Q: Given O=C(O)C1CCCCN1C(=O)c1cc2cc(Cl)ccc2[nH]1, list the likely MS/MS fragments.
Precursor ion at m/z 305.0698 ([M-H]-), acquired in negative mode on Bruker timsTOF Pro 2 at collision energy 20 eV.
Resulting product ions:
150.011 263
261.080 999
287.059 50
305.070 588
CCS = 169.7
